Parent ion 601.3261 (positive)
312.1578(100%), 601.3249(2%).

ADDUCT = [2M+Na]+
NEUTRAL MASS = 289.1678
FORMULA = C17H23NO3
INSTRUMENT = Bruker timsTOF Pro 2
COLLISION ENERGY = 20 eV
CCS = 249.3
